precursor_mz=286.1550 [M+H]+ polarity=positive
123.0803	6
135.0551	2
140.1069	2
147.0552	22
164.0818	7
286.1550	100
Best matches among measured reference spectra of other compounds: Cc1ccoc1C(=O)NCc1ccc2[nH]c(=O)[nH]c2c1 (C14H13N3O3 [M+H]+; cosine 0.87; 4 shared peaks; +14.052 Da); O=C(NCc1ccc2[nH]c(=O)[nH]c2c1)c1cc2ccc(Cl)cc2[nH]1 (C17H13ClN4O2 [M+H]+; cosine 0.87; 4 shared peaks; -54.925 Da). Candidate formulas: C16H19N3O2 (0.0 ppm), C7H21FN7O2P (-0.4 ppm), C11H20ClN7 (+3.0 ppm), C10H25Cl2N5 (-3.4 ppm); 11 CHNOPSFCl formulas within 5 ppm. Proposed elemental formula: C16H19N3O2. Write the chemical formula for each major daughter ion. 164.0818 C8H10N3O+; 147.0552 C8H7N2O+; 123.0803 C8H11O+. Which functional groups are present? amide; benzene ring. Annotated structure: Nc1noc2cc(CNC(=O)C3CC34CCCC4)ccc12. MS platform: Orbitrap ID-X. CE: 15% (normalized).
